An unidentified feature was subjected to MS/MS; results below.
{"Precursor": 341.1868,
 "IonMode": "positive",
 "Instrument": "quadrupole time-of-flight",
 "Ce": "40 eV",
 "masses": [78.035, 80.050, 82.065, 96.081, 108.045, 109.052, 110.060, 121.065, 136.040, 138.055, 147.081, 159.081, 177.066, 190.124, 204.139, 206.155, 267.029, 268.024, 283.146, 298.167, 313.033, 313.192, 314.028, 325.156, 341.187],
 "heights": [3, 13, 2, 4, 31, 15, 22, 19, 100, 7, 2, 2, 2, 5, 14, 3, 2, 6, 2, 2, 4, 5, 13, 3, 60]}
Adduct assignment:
[M+H]+
Molecular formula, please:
C20H24N2O3
Which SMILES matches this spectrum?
COc1ccc(CC2CCN(C(=O)c3ccn(C)c(=O)c3)CC2)cc1
